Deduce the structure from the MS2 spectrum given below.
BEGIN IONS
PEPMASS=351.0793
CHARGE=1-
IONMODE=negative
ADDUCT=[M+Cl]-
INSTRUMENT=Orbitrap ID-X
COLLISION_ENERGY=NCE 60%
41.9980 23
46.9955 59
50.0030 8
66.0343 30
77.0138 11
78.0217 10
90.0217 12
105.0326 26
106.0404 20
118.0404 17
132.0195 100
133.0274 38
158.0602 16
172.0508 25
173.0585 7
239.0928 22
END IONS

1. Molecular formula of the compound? C14H16N6OS
2. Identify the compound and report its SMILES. CSCCC(C(=O)Nc1ccn2nnnc2c1)n1cccc1
